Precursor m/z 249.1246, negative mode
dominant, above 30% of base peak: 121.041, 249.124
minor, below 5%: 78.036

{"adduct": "[M-H]-", "neutral_mass": "250.1317", "candidate_formulas": "C13H18N2O3 (+0.5 ppm), C11H20F2N2S (+1.4 ppm), C7H19N6O2P (+4.7 ppm), C11H23O4P (-6.1 ppm), C11H15FN6 (-9.4 ppm); 9 CHNOPSFCl formulas within 10 ppm", "formula": "C13H18N2O3", "fragments": "121.041 C6H5N2O-, 78.036 C5H4N-", "smiles": "n1ccc(C(=O)NCC(CC)(CC)C(=O)O)cc1", "instrument": "Bruker timsTOF Pro 2", "collision_energy": "stepped 20/40/60 eV", "ccs": "159.3"}
